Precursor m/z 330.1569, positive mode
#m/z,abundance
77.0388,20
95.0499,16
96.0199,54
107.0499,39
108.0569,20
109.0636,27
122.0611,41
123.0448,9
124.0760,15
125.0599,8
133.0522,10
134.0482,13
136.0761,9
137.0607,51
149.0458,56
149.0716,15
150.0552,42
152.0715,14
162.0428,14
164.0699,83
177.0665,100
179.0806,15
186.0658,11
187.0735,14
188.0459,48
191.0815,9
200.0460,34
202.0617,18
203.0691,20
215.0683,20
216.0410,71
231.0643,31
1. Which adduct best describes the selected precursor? [M+H]+
2. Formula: C16H19N5O3
3. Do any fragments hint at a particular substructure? 77.0388 = phenyl
4. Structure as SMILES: COc1ccc(-c2noc(-c3cn(C(C)(C)C)nn3)n2)c(OC)c1
5. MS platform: Bruker timsTOF Pro 2
6. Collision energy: 40 eV
7. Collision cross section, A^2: 187.6
